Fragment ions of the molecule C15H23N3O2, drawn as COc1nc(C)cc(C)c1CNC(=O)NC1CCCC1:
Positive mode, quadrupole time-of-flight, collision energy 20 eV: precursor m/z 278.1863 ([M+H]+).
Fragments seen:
medium [5 to 30%]: 193.098 [C10H13N2O2+] / 120.081 [C8H10N+]
large [over 30%]: 150.092 [C9H12NO+] / 278.187 [C15H24N3O2+] / 138.092 [C8H12NO+]
